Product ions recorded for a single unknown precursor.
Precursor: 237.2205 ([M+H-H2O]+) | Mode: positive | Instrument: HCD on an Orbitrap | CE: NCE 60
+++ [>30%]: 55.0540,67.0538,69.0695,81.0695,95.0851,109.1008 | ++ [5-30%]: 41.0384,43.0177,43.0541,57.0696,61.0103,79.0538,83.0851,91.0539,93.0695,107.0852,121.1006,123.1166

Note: [M+H-H2O]+ assumed; M = 237.2205 + 17.0033 = 254.2238 Da.
Single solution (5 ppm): C16H30O2, -3.1 ppm, RDBE 2.
Key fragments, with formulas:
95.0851 C7H11+, loss of C9H18O
81.0695 C6H9+, loss of C10H20O
69.0695 C5H9+, loss of C11H20O
67.0538 C5H7+, loss of C11H22O
55.0540 C4H7+, loss of C12H22O
Fragmentation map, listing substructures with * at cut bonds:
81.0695 *CCCC(*)(C)C
69.0695 *CCC(*)(C)C
67.0538 *CCC(*)(C)C
55.0540 *CC(*)(C)C
Output: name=Ambroxdiol; formula=C16H30O2; smiles=CC1(C)CCCC2(C)C1CCC(C)(O)C2CCO
Which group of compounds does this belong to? Organic oxygen compounds / Organooxygen compounds
